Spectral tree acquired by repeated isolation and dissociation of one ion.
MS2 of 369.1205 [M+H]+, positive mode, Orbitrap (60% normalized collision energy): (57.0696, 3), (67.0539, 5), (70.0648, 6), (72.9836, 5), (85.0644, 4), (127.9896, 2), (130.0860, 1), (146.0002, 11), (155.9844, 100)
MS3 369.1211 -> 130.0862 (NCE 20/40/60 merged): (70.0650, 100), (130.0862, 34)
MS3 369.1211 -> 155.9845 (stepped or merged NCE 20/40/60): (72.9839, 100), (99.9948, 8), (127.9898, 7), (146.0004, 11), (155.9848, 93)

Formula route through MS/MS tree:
C17H22ClN2O5+ -(C11H10ClNO3)-> C6H12NO2+
C17H22ClN2O5+ -(C11H19NO3)-> C6H3ClNO2+
Formula: C17H21ClN2O5
Smiles: COC(=O)C1CCCN1C(=O)c1cnc(OC2CCOCC2)c(Cl)c1
